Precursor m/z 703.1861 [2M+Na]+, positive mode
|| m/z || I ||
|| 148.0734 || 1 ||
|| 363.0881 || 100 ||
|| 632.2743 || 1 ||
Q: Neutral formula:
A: C17H16N4O2S
Q: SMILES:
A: O=C(c1ccsc1)N1CCOCC1c1ncnn1-c1ccccc1
Q: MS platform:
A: Bruker timsTOF Pro 2
Q: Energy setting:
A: 40 eV
Q: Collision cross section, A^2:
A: 257.6
